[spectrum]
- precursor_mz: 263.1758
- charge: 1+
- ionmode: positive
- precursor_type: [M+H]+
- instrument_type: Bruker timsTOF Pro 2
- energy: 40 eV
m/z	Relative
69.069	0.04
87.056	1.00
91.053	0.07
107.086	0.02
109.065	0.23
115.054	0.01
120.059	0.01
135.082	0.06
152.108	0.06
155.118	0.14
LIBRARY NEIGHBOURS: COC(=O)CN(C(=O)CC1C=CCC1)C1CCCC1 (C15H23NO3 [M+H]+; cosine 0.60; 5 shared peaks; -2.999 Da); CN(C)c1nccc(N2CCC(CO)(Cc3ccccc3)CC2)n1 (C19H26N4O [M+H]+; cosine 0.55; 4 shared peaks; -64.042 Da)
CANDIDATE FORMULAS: C8H22N8S (-1.1 ppm), C15H22N2O2 (+1.5 ppm), C13H27O3P (-4.8 ppm); 7 CHNOPSFCl formulas within 10 ppm
FORMULA: C15H22N2O2
SMILES: Cc1cccc(OCCNC(=O)NC2CCCC2)c1
